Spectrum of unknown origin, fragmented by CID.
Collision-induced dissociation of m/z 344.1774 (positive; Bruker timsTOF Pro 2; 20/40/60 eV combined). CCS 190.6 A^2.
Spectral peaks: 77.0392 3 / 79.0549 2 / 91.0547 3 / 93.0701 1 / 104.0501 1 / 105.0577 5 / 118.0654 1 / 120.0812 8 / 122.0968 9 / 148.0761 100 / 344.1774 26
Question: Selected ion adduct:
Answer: [M+H]+
Question: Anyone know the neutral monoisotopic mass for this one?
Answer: 343.1696
Question: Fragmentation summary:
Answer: 148.0761 C9H10NO+, 122.0968 C8H12N+, 120.0812 C8H10N+, 105.0577 C7H7N+, 91.0547 C7H7+
Question: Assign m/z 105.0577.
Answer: C7H7N+
Question: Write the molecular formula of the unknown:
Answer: C19H22FN3O2
Question: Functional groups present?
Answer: amide; aniline nitrogen; benzene ring; morpholine; aryl fluoride
Question: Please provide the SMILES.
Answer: CN(C)c1ccc(C(=O)Nc2cc(F)cc(N3CCOCC3)c2)cc1
